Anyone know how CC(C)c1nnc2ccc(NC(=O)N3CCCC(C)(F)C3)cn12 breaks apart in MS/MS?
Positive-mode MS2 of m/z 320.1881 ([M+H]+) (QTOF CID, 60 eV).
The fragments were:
s (30-100%) at m/z 134.036 / 106.041 / 107.025.
m (5-30%) at m/z 79.029 / 203.093.
w (0-5%) at m/z 187.062 / 81.070 / 188.069 / 144.082.
Ion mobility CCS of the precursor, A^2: 180.1
